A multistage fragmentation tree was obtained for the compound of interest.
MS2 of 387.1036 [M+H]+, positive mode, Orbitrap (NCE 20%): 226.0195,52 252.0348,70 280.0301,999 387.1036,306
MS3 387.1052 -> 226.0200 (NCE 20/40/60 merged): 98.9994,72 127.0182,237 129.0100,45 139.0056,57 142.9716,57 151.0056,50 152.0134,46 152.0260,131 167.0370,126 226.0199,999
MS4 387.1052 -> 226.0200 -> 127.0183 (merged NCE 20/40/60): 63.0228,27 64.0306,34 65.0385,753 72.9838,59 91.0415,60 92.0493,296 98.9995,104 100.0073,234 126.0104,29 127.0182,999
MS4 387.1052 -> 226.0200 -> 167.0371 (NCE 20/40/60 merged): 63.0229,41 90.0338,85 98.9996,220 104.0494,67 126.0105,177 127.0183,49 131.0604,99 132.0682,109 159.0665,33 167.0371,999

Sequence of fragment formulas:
C19H20ClN4OS+ -(C10H11NO)-> C9H9ClN3S+ -(CHNS)-> C8H8ClN2+
Formula	C19H19ClN4OS
Smiles	Cc1ccc(NC(=O)C(C)Sc2nnc(C)n2-c2cccc(Cl)c2)cc1
